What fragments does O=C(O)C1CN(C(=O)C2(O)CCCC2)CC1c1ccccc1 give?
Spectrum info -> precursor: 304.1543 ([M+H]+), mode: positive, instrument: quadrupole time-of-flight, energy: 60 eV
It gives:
157.0659 41
154.0655 44
145.0654 105
144.0813 61
131.0861 21
129.0705 840
128.0629 999
127.0554 663
120.0815 33
117.0708 216
115.0550 253
105.0707 32
103.0549 63
96.0812 24
95.0498 275
91.0553 302
79.0549 43
77.0393 44
67.0553 32
